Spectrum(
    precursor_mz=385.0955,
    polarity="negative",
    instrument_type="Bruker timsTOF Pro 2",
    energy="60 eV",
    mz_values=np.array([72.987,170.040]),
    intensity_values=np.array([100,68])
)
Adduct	[M-H]-
Formula	C16H17F3N4O2S
Rdbe	9
Smiles	O=C(NCCc1ccc(C(F)(F)F)cc1)Nc1nnc(C2CCCO2)s1
